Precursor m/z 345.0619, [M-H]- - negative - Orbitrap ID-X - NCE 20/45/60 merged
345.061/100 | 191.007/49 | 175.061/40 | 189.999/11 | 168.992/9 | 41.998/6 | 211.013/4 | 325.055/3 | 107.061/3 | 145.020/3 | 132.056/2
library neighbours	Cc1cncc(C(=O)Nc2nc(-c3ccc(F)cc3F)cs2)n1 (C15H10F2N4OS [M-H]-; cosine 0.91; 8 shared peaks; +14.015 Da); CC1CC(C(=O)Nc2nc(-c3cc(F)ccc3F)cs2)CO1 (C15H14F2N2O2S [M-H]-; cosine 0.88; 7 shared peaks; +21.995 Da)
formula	C16H12F2N4OS
smiles	C(=O)(Nc1nc(-c2ccc(F)cc2F)cs1)c1ncnc(C)c1C
